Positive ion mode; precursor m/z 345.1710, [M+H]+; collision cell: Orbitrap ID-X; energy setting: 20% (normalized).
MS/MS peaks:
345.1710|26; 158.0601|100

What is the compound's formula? C21H20N4O. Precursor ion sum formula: C21H21N4O+. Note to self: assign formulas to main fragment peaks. 158.0601 C10H8NO+. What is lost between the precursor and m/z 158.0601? C11H13N3. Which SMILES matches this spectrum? O=C(c1cn(C)c2ccccc12)N1CCCC1c1nc2ccccc2[nH]1.
